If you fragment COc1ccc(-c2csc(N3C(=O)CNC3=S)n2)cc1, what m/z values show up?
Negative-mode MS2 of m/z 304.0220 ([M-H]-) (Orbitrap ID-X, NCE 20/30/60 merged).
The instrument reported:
m/z 66.009: 20, 215.015: 80, 230.039: 100, 304.021: 48
